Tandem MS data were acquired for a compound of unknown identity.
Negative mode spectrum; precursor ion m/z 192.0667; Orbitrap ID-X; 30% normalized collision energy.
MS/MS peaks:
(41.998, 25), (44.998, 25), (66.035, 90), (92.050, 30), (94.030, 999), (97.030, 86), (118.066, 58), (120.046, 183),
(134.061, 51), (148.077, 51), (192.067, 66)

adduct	[M-H]-
formula	C10H11NO3
groups	carboxylic acid, pyridine
smiles	O=C(O)c1ccnc(C2CCCO2)c1
